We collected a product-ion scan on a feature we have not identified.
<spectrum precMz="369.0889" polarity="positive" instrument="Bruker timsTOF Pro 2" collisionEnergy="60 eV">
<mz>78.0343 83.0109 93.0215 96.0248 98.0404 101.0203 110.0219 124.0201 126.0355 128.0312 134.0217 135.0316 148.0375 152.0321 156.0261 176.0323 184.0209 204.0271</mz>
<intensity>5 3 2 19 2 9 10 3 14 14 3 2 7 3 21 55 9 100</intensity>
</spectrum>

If [M+H]+ is correct, the neutral compound is 369.0889 - 1.0073 = 368.0816 Da.
159 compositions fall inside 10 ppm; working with C17H15F3N2O2S (+2.7 ppm; RDBE 10).
Fragment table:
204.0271 C8H5F3NO2+, loss of C9H11NS
184.0209 C8H4F2NO2+, loss of C9H12FNS
176.0323 C7H5F3NO+, loss of C10H11NOS
148.0375 C6H5F3N+, loss of C11H11NO2S
78.0343 C5H4N+, loss of C12H12F3NO2S
ID: CC1CN(C(=O)c2cccn(CC(F)(F)F)c2=O)c2ccccc2S1  FORMULA: C17H15F3N2O2S
